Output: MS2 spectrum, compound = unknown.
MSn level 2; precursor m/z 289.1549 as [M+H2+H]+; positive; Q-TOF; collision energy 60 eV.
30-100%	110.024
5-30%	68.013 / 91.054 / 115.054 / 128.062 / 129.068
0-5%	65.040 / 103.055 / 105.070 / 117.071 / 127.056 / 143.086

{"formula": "C16H18N2O3", "smiles": "Cc1ocnc1C(=O)NCC1CCOC1c1ccccc1"}
